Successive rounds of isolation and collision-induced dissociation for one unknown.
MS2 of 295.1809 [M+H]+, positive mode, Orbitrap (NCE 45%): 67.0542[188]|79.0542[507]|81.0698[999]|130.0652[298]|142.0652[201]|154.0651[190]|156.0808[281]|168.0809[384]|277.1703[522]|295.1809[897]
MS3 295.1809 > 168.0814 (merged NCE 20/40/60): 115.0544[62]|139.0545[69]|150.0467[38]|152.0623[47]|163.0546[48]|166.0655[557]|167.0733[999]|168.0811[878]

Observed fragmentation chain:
C19H23N2O+ -(C7H13NO)-> C12H10N+
1. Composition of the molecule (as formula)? C19H22N2O
2. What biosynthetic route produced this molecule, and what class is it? Alkaloids > Tryptophan alkaloids
3. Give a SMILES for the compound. C=CC1CN2CCC1CC2C(O)c1ccnc2ccccc12
4. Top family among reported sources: Rubiaceae
